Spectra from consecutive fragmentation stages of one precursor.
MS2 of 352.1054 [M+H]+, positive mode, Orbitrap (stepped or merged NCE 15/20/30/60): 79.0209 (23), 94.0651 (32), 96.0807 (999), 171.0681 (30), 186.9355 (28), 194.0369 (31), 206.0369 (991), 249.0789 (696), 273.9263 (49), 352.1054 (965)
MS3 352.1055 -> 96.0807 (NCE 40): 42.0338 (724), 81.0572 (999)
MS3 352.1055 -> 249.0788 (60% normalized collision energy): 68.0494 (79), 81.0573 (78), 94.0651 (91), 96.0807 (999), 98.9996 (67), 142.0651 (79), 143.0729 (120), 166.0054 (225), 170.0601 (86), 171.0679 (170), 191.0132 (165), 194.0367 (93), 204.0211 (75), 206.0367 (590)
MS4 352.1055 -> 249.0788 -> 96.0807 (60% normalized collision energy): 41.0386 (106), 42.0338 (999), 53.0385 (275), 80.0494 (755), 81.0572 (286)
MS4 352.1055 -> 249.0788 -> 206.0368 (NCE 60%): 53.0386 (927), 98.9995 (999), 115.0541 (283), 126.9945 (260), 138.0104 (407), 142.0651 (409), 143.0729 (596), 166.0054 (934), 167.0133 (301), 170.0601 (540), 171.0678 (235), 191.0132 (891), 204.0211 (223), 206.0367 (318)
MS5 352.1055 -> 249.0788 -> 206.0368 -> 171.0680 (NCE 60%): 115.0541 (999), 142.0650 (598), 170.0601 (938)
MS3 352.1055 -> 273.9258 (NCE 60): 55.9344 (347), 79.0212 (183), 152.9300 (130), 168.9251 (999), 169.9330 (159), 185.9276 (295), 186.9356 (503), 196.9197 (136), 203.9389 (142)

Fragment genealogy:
C16H19ClN3O4+ -(C10H9ClN2O4)-> C6H10N+
C16H19ClN3O4+ -(C3H5NO3)-> C13H14ClN2O+ -(C7H4ClNO)-> C6H10N+
C16H19ClN3O4+ -(C3H5NO3)-> C13H14ClN2O+ -(C2H5N)-> C11H9ClNO+ -(Cl)-> C11H9NO+
Q: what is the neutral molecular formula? C16H18ClN3O4
2D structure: O=C(O)CNC(=O)CN1CCC(c2nc3cc(Cl)ccc3o2)CC1
